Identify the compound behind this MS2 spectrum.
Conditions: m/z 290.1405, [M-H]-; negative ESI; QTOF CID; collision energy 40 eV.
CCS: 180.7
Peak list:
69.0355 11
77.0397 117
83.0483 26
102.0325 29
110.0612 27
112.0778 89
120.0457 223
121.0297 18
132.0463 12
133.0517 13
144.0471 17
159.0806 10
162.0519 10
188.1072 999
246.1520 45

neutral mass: 291.1471
formula: C16H21NO4
smiles: CCOCC1CCCN(C(=O)c2ccc(C(=O)O)cc2)C1
name: 4-[3-(ethoxymethyl)piperidine-1-carbonyl]benzoic acid
